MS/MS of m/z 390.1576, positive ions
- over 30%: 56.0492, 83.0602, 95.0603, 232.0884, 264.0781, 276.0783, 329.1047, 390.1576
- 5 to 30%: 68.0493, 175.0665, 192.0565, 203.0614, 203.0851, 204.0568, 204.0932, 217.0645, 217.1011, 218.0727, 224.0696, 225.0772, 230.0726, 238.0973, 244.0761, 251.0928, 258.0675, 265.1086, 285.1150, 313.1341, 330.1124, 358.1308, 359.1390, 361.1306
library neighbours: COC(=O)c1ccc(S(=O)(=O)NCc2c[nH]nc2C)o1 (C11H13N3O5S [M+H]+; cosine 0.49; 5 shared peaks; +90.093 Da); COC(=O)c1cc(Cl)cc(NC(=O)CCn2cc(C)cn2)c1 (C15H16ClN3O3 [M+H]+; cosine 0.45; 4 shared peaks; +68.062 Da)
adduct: [M+H]+
formula: C18H20FN5O4
fragments: 329.1047 C16H14FN4O3+, 285.1150 C15H14FN4O+, 276.0783 C13H11FN3O3+, 264.0781 C12H11FN3O3+, 232.0884 C12H11FN3O+, 95.0603 C5H7N2+, 83.0602 C4H7N2+, 56.0492 C3H6N+
class: Organoheterocyclic compounds > Diazanaphthalenes > Naphthyridines
smiles: CON=C1CN(c2nc3c(cc2F)c(=O)c(C(=O)O)cn3C2CC2)CC1CN
name: Gemifloxacin
instrument: Orbitrap ID-X, MSn scans merged into one pseudo-MS2
collision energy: NCE 15/20/40/60 merged
